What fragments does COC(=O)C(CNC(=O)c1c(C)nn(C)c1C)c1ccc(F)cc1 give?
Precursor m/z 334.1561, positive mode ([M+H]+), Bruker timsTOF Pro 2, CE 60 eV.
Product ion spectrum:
30-100%: m/z 146.0409 [C9H5FN+] 137.0717 110.0850 [C6H10N2+]
5-30%: m/z 139.0560 [C8H8FO+] 121.0450 [C8H6F+] 109.0768 109.0457 [C7H6F+] 94.0656 [C6H8N+]
Ion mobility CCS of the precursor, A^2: 180.7
